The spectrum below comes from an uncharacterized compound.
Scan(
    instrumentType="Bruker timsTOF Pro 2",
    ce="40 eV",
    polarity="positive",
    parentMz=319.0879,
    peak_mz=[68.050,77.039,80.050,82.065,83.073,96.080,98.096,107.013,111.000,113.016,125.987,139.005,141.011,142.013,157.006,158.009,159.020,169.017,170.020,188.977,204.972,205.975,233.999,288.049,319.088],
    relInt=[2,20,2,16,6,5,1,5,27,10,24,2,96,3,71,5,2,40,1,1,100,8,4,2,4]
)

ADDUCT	[M+H]+
FORMULA	C13H19ClN2O3S
GROUPS	methoxy, secondary amine, sulfonamide, benzene ring, pyrrolidine, aryl chloride
SMILES	c1cc(S(=O)(=O)N2CCC(CNC)C2)cc(Cl)c1OC
